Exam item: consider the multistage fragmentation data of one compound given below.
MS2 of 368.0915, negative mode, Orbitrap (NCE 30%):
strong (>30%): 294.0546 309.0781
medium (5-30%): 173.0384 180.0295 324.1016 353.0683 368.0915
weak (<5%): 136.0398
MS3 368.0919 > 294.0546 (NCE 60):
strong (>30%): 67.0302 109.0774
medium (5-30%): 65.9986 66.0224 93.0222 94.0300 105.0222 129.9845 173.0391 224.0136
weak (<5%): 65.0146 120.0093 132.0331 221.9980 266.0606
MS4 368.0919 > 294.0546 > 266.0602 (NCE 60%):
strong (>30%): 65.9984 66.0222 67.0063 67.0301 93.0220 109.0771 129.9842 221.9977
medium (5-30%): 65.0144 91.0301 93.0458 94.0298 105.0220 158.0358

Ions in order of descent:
C15H18N3O6S- -(C3H6O2)-> C12H12N3O4S- -(CO)-> C11H12N3O3S-
adduct	[M-H]-
formula	C15H19N3O6S
smiles	O(C)c1cc(C(=O)O)cc(NS(=O)(=O)c2cnn(C(C)C)c2)c1OC
